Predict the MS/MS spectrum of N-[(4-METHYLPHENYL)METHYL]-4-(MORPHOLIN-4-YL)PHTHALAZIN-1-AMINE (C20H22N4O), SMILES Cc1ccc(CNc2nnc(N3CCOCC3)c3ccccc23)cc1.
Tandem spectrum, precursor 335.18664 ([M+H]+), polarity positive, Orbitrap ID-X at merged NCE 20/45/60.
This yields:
79.05390; I=5 [C6H7+]
103.05391; I=3 [C8H7+]
105.06952; I=100 [C8H9+]
229.10842; I=5 [C12H13N4O+]
231.12402; I=12 [C12H15N4O+]
335.18641; I=95 [C20H23N4O+]
